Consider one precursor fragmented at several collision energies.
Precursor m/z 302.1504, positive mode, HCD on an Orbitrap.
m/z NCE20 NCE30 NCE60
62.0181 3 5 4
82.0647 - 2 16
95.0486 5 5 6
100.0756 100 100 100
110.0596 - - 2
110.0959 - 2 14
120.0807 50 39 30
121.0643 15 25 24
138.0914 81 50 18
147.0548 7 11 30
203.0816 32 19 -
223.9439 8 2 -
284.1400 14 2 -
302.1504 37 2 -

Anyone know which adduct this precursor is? [M+H]+. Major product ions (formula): 284.1400 C16H18N3O2+, 203.0816 C11H11N2O2+, 147.0548 C8H7N2O+, 138.0914 C8H12NO+, 121.0643 C8H9O+, 120.0807 C8H10N+, 110.0959 C7H12N+, 100.0756 C5H10NO+. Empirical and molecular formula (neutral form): C16H19N3O3. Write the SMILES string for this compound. O=C(CC1NCCCC1O)Cn1cnc2ccccc2c1=O. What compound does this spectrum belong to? Febrifugine.
